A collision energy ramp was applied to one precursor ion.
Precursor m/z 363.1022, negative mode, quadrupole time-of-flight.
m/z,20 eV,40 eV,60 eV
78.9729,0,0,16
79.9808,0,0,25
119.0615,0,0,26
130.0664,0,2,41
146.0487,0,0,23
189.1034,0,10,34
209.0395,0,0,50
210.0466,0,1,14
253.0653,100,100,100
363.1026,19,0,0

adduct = [M-H]-
formula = C17H20N2O5S
smiles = CC(=O)N1CCCc2cc(S(=O)(=O)NC3C=CC(C(=O)O)C3)ccc21
